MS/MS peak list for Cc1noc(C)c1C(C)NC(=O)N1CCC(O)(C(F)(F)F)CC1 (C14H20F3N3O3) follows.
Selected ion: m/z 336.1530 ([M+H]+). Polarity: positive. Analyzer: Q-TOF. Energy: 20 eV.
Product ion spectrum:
S (30-100%) | 196.0587 [C7H9F3NO2+] 239.1011 [C9H14F3N2O2+] 336.1538 [C14H21F3N3O3+]
M (5-30%) | 98.0618 [C5H8NO+] 124.0763 167.0822 170.0799 [C6H11F3NO+] 213.0855 [C7H12F3N2O2+]
